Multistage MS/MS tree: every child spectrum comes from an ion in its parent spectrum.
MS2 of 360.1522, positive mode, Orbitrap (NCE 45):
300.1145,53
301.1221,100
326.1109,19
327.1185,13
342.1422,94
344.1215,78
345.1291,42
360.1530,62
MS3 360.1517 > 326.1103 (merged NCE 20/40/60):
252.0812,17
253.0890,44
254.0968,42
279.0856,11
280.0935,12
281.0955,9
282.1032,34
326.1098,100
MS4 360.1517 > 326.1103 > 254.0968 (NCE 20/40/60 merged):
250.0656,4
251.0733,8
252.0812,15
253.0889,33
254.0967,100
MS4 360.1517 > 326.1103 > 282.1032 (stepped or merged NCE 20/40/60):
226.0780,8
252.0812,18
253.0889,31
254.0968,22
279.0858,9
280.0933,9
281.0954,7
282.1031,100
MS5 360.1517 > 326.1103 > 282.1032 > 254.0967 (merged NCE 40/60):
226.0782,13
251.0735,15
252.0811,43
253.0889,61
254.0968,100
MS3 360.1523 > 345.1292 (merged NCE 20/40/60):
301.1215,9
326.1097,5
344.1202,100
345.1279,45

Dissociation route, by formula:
C20H19BN3O3+ -(CH6O)-> C19H13BN3O2+ -(BHO2)-> C19H12N3+ -(N2)-> C19H12N+
C20H19BN3O3+ -(CH3)-> C19H16BN3O3+
Which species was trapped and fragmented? [M+H]+
So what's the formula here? C20H18BN3O3
Propose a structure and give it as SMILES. COc1c(B(O)O)cccc1-c1nc2ccc3[nH]ncc3c2c2c1CCC2
